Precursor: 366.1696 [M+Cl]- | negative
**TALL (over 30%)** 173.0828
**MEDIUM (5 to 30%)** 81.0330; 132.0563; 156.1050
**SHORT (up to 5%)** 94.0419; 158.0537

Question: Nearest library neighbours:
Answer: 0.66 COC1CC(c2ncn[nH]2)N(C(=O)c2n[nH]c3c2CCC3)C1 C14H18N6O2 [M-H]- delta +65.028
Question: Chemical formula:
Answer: C17H25N5O2
Question: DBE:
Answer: 8
Question: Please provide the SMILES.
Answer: CCC(C)C(C)(O)CNC(=O)Nc1ccnn1Cc1ccccn1
Question: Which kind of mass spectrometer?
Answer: Bruker timsTOF Pro 2
Question: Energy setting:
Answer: 40 eV
Question: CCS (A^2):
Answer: 264.1
